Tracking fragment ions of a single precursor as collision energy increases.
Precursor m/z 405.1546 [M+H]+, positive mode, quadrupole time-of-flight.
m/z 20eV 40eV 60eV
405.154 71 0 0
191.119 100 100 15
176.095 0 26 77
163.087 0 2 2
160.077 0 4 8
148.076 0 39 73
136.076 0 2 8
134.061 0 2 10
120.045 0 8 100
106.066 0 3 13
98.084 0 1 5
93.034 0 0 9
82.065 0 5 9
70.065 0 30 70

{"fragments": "176.095 C10H12N2O+, 148.076 C9H10NO+, 120.045 C7H6NO+, 106.066 C7H8N+, 70.065 C4H8N+", "formula": "C20H19F3N4O2", "smiles": "Oc1ccccc1N1CCN(Cc2nc(-c3cccc(C(F)(F)F)c3)no2)CC1", "name": "2-[4-({3-[3-(trifluoromethyl)phenyl]-1,2,4-oxadiazol-5-yl}methyl)piperazin-1-yl]phenol"}
